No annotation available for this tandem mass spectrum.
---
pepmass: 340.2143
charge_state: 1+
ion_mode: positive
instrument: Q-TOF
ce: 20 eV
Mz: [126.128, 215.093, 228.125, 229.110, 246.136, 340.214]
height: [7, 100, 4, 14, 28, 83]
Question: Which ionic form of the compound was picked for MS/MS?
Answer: [M+H]+
Question: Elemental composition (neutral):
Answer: C19H25N5O
Question: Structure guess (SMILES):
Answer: CN1CCN(C(=O)c2ncn(-c3ccccc3)n2)C2(CCCCC2)C1
